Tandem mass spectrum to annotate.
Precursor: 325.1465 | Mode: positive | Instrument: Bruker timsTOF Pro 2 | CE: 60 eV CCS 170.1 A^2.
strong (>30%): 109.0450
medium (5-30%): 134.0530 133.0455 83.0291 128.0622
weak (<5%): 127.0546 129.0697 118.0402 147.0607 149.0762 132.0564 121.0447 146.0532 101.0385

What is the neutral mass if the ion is [M+H]+? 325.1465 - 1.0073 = 324.1392 Da.
Elemental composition C18H17FN4O (+1.8 ppm, RDBE 12), picked from 45 formulas within 10 ppm.
Identify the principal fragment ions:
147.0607 C10H8F+, loss of C8H10N4O
134.0530 C9H7F+, loss of C9H11N4O
133.0455 C9H6F+, loss of C9H12N4O
129.0697 C10H9+, loss of C8H9FN4O
127.0546 C10H7+, loss of C8H11FN4O
118.0402 C6H4N3+, loss of C12H14FNO
109.0450 C7H6F+, loss of C11H12N4O; fluorobenzyl
The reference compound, CN(C(=O)c1nccn2ccnc12)C(c1ccc(F)cc1)C1CC1, has the formula C18H17FN4O.
